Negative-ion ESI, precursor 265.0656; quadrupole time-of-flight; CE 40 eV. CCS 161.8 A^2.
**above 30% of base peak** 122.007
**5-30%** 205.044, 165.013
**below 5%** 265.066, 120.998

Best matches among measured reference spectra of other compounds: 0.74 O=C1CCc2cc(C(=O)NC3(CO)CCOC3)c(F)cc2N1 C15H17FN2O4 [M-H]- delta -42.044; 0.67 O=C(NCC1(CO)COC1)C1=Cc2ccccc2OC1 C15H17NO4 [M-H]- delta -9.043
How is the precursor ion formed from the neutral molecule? [M-H]-
Formulas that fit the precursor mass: C12H14N2O3S (+1.4 ppm), C7H9F3N6O2 (-3.9 ppm), C10H11FN6S (-8.0 ppm); 31 CHNOPSFCl formulas within 10 ppm
What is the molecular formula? C12H14N2O3S
Key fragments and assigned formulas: 205.044 C10H9N2OS-, 165.013 C7H5N2OS-, 122.007 C6H4NS-
m/z 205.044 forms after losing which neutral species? C2H4O2
Connectivity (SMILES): [nH]1c(C(=O)NCC2COCC2O)cc2sccc12
Which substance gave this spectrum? rac-N-{[(3R,4R)-4-hydroxyoxolan-3-yl]methyl}-4H-thieno[3,2-b]pyrrole-5-carboxamide
